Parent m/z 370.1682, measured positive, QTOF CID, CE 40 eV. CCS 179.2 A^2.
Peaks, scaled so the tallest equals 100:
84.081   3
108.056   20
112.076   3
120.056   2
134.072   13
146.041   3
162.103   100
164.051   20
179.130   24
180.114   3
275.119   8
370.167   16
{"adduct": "[M+H]+", "neutral_mass": "369.1601", "precursor_ion": "C19H21FN5O2+", "formula": "C19H20FN5O2", "smiles": "O=C1CC(C(=O)NC2CCCN(c3cccnn3)C2)c2ccc(F)cc2N1"}
